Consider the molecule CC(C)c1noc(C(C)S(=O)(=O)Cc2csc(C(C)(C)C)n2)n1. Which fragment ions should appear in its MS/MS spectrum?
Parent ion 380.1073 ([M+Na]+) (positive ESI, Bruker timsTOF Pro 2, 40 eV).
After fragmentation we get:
strong (>30%): 154.0687 98.0056
medium (5-30%): 177.0580
weak (<5%): 162.0792 177.0606 130.0662 156.0625 112.0232 177.0554 177.0646 156.0790
Ion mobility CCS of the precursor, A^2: 183.0
